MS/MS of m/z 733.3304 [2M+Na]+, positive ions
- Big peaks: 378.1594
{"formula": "C20H22FN3O2", "precursor_ion": "C40H44F2N6NaO4+", "instrument": "Bruker timsTOF Pro 2", "collision_energy": "stepped 20/40/60 eV", "ccs": "261.3"}
